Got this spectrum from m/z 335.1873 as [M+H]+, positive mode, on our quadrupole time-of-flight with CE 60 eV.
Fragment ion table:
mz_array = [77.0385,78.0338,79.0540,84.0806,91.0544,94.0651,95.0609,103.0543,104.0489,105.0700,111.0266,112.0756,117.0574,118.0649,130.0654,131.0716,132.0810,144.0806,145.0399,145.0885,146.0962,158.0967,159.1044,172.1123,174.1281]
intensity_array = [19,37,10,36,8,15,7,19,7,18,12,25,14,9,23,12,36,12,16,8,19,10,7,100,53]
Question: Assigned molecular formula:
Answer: C20H22N4O
Question: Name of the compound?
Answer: 2-({1-[3-(pyrrolidin-1-yl)phenyl]ethyl}amino)-4H-pyrido[1,2-a]pyrimidin-4-one
Question: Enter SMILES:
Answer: CC(Nc1cc(=O)n2ccccc2n1)c1cccc(N2CCCC2)c1
